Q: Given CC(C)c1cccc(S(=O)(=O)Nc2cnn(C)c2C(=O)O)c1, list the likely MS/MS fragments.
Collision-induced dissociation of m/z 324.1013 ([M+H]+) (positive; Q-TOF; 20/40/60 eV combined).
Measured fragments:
324.1016 100 C14H18N3O4S+
280.1118 56 C13H18N3O2S+
96.0562 29 C4H6N3+
185.0643 28 C9H13O2S+
167.0535 21 C9H11OS+
97.0638 11
91.0547 7 C7H7+
119.0863 6 C9H11+
143.0170 4 C6H7O2S+
141.0543 4
123.0435 4
125.0064 3 C6H5OS+
152.0300 2
